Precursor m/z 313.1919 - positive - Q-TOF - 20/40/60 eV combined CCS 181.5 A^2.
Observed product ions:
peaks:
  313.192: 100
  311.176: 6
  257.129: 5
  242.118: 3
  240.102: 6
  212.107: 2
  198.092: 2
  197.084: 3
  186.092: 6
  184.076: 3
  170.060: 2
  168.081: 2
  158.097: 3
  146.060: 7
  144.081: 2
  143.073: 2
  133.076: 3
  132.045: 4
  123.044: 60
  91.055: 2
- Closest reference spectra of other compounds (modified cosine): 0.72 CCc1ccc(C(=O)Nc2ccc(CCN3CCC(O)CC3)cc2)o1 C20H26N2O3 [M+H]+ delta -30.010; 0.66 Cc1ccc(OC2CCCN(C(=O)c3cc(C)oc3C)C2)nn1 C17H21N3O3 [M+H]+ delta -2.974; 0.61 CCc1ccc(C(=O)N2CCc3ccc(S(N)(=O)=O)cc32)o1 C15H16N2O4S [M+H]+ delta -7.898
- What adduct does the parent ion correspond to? [M+H]+
- Which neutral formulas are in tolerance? C12H24N8S (+0.5 ppm), C19H24N2O2 (+2.7 ppm), C15H30ClFO3 (-6.8 ppm), C16H25F5 (-9.7 ppm); 25 CHNOPSFCl formulas within 10 ppm
- Formula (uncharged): C19H24N2O2
- Top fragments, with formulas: 257.129 C15H17N2O2+, 240.102 C15H14NO2+, 186.092 C12H12NO+, 146.060 C9H8NO+, 132.045 C8H6NO+, 123.044 C7H7O2+
- Structural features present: amide, tertiary amine, benzene ring, furan
- Propose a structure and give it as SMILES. Cc1coc(C)c1C(=O)Nc1cccc2c1CN(CC(C)C)C2
